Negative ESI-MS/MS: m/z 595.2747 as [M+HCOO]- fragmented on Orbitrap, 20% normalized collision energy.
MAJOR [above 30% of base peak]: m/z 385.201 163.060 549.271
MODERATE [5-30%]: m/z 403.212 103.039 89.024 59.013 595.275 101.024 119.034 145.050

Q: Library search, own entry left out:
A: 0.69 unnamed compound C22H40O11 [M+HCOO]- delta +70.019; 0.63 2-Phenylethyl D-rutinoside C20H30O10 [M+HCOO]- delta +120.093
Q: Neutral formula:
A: C29H42O10
Q: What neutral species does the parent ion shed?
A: CH2O2 (formic acid from the adduct) to 549.271
Q: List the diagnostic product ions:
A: 59.013 = acetate or sugar cross-ring ion
Q: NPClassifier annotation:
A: Terpenoids > Steroids
Q: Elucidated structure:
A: CC1OC(OC2CCC3(C=O)C4CCC5(C)C(C6=CC(=O)OC6)CCC5(O)C4CCC3(O)C2)C(O)C(O)C1O
Q: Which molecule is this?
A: Convallatoxin
Q: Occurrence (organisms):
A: Convallaria majalis, Antiaris toxicaria, Streblus asper and others
